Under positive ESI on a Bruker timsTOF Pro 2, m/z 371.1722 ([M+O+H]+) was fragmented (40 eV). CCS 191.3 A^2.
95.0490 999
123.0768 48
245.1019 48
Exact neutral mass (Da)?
354.1692
Determine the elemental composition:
C19H22N4O3
Fragment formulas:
245.1019 C12H13N4O2+, 95.0490 C6H7O+
Precursor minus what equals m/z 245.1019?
C7H10O2
Candidate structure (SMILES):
COC1(c2nc(-c3ccccn3)no2)CCN(Cc2ccc(C)o2)CC1
